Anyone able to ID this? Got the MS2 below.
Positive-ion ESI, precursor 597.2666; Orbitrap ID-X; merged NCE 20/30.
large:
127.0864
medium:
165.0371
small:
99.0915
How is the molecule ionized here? [M+H]+
Neutral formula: C33H36N6O3S
Any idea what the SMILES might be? Cc1c(NC(=O)c2cc3c(s2)CCCC3)cccc1-c1cn(C)c(=O)c(Nc2ccc(C3C(=O)N(C)CCN3C)cc2)n1
